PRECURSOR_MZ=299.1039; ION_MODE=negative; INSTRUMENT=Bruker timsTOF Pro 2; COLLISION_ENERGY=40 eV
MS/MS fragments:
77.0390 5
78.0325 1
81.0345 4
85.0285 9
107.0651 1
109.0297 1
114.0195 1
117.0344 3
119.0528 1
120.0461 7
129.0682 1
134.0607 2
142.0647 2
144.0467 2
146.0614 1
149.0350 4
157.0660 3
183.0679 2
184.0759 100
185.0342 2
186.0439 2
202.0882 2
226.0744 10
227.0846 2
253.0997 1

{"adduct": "[M-H]-", "formula": "C16H16N2O4", "smiles": "CC(NC(=O)c1nc(-c2ccccc2)oc1C1CC1)C(=O)O"}
